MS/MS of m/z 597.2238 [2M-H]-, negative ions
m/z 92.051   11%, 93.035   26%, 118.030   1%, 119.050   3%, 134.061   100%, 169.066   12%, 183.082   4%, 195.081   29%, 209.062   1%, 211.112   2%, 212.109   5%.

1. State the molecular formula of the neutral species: C17H17NO4
2. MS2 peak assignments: 212.109 C14H14NO-, 195.081 C14H11O-, 169.066 C12H9O-, 134.061 C8H8NO-, 93.035 C6H5O-
3. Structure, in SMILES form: CC(NC(=O)CC(=O)O)c1ccccc1Oc1ccccc1
4. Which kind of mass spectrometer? Bruker timsTOF Pro 2
5. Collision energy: 60 eV
6. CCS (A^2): 246.7
